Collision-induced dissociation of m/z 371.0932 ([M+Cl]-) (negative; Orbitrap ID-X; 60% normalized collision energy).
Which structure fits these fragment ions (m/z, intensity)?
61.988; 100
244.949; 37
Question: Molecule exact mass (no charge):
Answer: 336.1241
Question: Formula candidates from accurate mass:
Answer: C17H21ClN2O3 (-0.8 ppm), C15H17FN4O4 (+1.2 ppm), C14H24O7S (-1.4 ppm), C18H16F4N2 (-3.5 ppm), C12H24ClF3N2OS (-3.6 ppm); 32 CHNOPSFCl formulas within 5 ppm
Question: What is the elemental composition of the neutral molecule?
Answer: C17H21ClN2O3
Question: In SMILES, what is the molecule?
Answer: c1(C(O)CCNC(=O)NCc2ccc(Cl)cc2)cc(C)oc1C
